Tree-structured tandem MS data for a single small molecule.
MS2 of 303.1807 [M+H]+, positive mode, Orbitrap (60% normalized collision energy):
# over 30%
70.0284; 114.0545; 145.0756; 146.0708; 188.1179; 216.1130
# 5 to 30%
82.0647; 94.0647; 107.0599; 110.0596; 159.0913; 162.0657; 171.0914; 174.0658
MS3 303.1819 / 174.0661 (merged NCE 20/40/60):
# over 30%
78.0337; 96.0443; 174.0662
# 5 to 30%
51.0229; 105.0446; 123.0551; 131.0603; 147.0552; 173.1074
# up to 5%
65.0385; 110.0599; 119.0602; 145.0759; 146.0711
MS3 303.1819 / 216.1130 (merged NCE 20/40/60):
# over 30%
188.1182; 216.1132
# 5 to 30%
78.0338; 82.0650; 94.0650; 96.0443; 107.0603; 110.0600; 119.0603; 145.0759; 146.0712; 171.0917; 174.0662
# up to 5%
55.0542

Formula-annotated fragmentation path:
C16H23N4O2+, minus C4H9NO gives C12H14N3O+
- Identify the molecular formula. C16H22N4O2
- Propose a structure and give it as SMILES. O=C(N1CCOCC1)N1CCC2CN(c3ccccn3)CC21
